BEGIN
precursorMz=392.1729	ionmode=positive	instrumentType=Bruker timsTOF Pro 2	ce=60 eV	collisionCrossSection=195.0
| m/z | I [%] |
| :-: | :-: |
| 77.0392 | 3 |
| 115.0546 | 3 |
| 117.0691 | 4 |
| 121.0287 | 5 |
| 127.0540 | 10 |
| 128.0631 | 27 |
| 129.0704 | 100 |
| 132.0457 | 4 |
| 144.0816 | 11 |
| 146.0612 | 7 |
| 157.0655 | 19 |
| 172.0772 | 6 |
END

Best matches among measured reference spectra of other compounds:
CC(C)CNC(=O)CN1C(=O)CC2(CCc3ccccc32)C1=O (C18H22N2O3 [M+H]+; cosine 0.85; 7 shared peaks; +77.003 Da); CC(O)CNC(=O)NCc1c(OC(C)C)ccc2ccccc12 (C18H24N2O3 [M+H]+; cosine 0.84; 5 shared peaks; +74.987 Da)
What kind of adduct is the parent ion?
[M+H]+
Top-ranked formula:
C21H21N5O3
Best-matching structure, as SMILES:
O=C(CCn1nnc2ccccc2c1=O)N1CCc2c(CC(N)=O)cccc2C1
Substance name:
2-{2-[3-(4-oxo-3,4-dihydro-1,2,3-benzotriazin-3-yl)propanoyl]-1,2,3,4-tetrahydroisoquinolin-5-yl}acetamide
